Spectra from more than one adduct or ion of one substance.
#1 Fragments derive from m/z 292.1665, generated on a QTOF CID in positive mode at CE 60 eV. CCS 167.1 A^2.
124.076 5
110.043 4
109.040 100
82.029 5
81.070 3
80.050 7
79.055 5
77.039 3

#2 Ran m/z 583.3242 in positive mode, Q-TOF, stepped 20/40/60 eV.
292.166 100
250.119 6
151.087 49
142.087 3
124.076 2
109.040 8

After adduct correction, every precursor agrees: 291.1592 from 292.1665 as [M+H]+, 291.1585 from 583.3242 as [2M+H]+.
1. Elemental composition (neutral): C15H21N3O3
2. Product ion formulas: from the [2M+H]+ precursor, 292.166 C15H22N3O3+; 250.119 C12H16N3O3+; 151.087 C8H11N2O+; 142.087 C7H12NO2+; 109.040 C5H5N2O+
3. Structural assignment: Cc1nn(C(C)C)cc1C(=O)N1C2CCC1C(C(=O)O)C2
